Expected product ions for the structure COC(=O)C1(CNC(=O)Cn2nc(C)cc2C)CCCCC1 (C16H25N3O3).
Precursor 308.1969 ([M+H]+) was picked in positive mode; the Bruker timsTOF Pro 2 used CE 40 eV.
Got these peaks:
m/z,Intensity,assignment
95.086,0.22,C7H11+
97.077,0.03,C5H9N2+
109.076,1.00,C6H9N2+
137.071,0.02,C7H9N2O+
154.098,0.30,C7H12N3O+
166.098,0.09,C8H12N3O+
248.176,0.06,C14H22N3O+
CCS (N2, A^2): 175.5
